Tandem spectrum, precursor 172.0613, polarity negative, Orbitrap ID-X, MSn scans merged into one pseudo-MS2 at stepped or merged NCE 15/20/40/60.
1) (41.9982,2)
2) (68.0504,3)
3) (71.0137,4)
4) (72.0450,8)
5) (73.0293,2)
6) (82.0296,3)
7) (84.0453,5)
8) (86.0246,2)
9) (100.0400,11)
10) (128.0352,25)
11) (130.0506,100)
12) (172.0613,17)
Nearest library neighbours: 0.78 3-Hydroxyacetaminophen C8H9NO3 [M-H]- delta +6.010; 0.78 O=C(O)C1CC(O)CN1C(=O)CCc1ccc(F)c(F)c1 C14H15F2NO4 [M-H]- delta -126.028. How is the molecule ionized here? [M-H]-. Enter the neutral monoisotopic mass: 173.0688. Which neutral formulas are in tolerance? C7H11NO4 (-1.3 ppm). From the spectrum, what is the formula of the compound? C7H11NO4. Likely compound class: Amino acids, peptides, and analogues. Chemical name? Oxaceprol. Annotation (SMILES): CC(=O)N1CC(O)CC1C(=O)O.
